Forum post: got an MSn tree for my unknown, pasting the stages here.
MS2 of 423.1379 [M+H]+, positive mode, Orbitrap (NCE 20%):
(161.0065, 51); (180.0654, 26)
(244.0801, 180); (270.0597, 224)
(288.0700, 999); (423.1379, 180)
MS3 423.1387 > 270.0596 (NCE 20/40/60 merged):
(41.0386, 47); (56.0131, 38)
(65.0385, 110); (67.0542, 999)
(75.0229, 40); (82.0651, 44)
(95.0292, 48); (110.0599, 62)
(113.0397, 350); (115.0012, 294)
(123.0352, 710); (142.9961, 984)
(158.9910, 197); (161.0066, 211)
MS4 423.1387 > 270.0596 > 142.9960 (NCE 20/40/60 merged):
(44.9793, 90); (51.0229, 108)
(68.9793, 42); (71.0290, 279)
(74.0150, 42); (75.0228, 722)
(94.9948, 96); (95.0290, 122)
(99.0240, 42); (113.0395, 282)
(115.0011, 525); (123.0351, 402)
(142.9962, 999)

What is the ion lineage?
C20H24FN2O5S+ -(C8H11NO2)-> C12H13FNO3S+ -(C6H9NO2)-> C6H4FOS+
1. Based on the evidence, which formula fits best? C20H23FN2O5S
2. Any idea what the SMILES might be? COc1cccc(NC(=O)N2CCC(S(=O)(=O)c3ccc(F)cc3)CC2)c1OC
